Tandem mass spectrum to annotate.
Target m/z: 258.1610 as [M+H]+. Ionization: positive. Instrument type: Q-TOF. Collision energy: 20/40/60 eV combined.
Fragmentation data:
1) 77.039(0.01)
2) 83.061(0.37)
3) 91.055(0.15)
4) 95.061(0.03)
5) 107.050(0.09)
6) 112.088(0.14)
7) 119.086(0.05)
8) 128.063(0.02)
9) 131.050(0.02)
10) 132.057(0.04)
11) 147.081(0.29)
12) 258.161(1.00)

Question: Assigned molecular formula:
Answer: C15H19N3O
Question: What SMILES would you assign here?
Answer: Cn1cncc1CNC1CCCOc2ccccc21
